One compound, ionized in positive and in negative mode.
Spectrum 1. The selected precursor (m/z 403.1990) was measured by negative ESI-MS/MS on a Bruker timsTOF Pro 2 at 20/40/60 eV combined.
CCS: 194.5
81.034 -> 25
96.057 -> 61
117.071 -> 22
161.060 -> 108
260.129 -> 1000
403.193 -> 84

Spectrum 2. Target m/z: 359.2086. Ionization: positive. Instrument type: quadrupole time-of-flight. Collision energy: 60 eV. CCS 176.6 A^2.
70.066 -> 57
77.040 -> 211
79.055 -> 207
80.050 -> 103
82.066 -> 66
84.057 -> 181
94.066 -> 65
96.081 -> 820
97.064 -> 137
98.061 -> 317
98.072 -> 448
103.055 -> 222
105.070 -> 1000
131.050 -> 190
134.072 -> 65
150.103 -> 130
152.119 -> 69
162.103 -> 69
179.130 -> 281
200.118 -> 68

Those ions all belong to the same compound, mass 358.2008 from 403.1990 as [M+HCOO]-, 358.2013 from 359.2086 as [M+H]+.
1. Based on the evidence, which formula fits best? C19H26N4O3
2. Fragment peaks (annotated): from the [M+HCOO]- precursor, 260.129 C15H18NO3-; 161.060 C10H9O2-; 96.057 C4H6N3-
3. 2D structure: COCc1cccc(CC(=O)N2CCCC(O)(Cc3nncn3C)C2)c1
4. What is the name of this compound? 1-{3-hydroxy-3-[(4-methyl-4H-1,2,4-triazol-3-yl)methyl]piperidin-1-yl}-2-[3-(methoxymethyl)phenyl]ethan-1-one
